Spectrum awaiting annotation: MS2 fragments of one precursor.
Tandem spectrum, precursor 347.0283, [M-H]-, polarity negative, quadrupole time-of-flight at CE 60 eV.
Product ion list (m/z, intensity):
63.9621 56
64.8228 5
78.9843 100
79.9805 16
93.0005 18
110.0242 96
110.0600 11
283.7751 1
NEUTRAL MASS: 348.0347
PRECURSOR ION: C13H13ClFN2O4S-
FORMULA: C13H14ClFN2O4S
SMILES: CN(Cc1ccc(F)cc1Cl)C(=O)C1CS(=O)(=O)CC(=O)N1
NAME: (3R)-N-[(2-chloro-4-fluorophenyl)methyl]-N-methyl-1,1,5-trioxo-1lambda6-thiomorpholine-3-carboxamide
